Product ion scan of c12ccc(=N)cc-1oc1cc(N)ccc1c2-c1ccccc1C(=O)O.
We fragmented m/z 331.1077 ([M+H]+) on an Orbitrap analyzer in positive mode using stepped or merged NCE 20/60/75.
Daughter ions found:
strong (30-100%) | 287.1183, 331.1077
medium (5-30%) | 270.0917, 285.1026
weak (0-5%) | 65.0385, 215.0857, 227.0809, 230.0970, 241.0889, 246.0916, 314.0817
